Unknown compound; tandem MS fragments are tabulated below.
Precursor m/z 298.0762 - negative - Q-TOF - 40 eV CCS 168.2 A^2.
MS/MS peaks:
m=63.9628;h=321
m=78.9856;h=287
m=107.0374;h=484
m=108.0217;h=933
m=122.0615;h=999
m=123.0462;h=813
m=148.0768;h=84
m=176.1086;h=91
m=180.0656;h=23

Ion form [M-H]-; neutral M computed as 298.0762 + 1.0073 = 299.0835.
Candidates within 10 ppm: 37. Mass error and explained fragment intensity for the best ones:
C13H17NO5S +2.5 ppm, 100%
C8H18ClN5O3S +5.3 ppm, 100%
C11H14FN5O2S -5.8 ppm, 100%
C12H18N3O2PS -7.5 ppm, 99%
C8H15F2N5O3S -9.7 ppm, 100%
Tie-break: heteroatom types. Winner C13H17NO5S (+2.5 ppm, RDBE 6); runner-up C8H18ClN5O3S needs more element kinds.
The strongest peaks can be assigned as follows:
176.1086 C11H14NO-, loss of C2H2O4S
148.0768 C9H10NO-, loss of C4H6O4S
123.0462 C7H7O2-, loss of C6H9NO3S
122.0615 C7H8NO-, loss of C6H8O4S
108.0217 C6H4O2-, loss of C7H12NO3S
107.0374 C6H5NO-, loss of C7H11O4S
78.9856 CH3O2S-, loss of C12H13NO3
63.9628 O2S-, loss of C13H16NO3
Matched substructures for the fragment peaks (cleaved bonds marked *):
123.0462 *Oc1cccc(OC)c1
108.0217 *Oc1cccc(O*)c1
Identified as COc1cccc(OCC(=O)NC2CCS(=O)(=O)C2)c1 (molecular formula C13H17NO5S).
Similar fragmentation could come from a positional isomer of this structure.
